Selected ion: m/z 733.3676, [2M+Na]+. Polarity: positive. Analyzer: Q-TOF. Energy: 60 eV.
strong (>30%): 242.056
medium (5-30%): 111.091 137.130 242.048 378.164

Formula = C20H25N3O3
Smiles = CC1(C)C2CCC1(C)C(OC(=O)CCc1nc(-c3cccnc3)no1)C2
